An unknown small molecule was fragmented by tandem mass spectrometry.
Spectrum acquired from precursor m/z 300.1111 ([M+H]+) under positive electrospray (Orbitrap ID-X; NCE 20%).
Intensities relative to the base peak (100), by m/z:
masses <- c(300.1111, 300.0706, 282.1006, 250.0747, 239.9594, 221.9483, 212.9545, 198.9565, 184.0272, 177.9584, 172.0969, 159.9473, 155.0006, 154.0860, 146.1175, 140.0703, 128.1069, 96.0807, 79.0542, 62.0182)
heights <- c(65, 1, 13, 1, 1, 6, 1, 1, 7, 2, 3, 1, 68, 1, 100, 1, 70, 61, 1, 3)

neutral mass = 299.1037
precursor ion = C13H19ClN3O3+
fragments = 282.1006 C13H17ClN3O2+, 155.0006 C6H4ClN2O+, 146.1175 C7H16NO2+, 128.1069 C7H14NO+, 96.0807 C6H10N+
neutral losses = H2O (water) to 282.1006
formula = C13H18ClN3O3
rdbe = 6
groups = alcohol; methoxy; urea; pyridine; piperidine; aryl chloride
smiles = COCC1(O)CCN(C(=O)Nc2ccc(Cl)cn2)CC1
